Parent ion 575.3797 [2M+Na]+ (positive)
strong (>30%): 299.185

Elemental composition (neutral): C15H24N4O. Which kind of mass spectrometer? Bruker timsTOF Pro 2. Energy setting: stepped 20/40/60 eV. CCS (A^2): 244.8.
